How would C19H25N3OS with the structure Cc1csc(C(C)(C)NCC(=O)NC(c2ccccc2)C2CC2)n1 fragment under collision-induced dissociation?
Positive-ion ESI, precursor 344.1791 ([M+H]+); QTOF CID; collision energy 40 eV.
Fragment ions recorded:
Peak m/z = 73.0112 91.0547 100.0219 129.0701 131.0858 140.0534
RelativeIntensity = 3 7 2 2 28 100
CCS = 185.9
